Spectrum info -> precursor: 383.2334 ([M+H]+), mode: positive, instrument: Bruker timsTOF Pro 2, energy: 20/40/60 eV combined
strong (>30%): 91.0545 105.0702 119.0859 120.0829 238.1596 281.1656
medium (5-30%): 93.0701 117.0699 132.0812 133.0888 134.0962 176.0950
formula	C23H30N2O3
rdbe	10
smiles	CCc1ccc(CNC(=O)NCc2ccc(COC3CCOCC3)cc2)cc1
